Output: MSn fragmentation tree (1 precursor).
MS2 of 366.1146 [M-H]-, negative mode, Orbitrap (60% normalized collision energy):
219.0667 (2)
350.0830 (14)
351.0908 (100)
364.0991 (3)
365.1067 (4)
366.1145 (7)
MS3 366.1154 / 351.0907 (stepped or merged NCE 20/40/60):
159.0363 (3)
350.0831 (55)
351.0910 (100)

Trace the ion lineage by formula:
C22H13FN5-, minus CH3 gives C21H10FN5-
Question: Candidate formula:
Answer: C22H14FN5
Question: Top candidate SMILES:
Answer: Cc1[nH]c2ccc(F)cc2c1-c1nc2c3cccnc3c3ncccc3c2[nH]1
